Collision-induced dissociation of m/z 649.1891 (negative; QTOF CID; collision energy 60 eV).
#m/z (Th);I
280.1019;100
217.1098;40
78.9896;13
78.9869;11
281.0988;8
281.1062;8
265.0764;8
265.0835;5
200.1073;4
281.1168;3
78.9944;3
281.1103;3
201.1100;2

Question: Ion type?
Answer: [2M-H]-
Question: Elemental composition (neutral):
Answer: C15H19NO5S
Question: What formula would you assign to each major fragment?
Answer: 280.1019 C14H18NO3S-; 200.1073 C13H14NO-; 78.9869 CH3O2S-
Question: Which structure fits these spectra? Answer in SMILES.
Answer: CC(CC(=O)Nc1cc(C(=O)O)cc(S(C)(=O)=O)c1)C1CC1
